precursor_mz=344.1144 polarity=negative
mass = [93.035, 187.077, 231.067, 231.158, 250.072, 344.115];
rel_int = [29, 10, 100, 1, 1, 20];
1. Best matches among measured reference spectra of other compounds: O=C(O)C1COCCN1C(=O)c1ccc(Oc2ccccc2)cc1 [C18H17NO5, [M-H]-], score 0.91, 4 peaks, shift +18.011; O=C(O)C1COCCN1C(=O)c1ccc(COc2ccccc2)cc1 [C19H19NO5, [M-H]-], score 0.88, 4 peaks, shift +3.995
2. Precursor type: [M-H]-
3. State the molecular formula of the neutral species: C18H19NO6
4. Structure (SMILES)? C(=O)(c1cc(COc2ccccc2)c(C)o1)N1CCOCC1C(=O)O
5. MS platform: Bruker timsTOF Pro 2
6. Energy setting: 20 eV
7. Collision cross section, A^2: 181.7
